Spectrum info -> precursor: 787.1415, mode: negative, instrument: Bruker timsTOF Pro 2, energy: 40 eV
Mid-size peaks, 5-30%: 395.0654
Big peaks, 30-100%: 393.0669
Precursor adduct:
[2M-H]-
Give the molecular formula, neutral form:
C18H19ClN2O4S
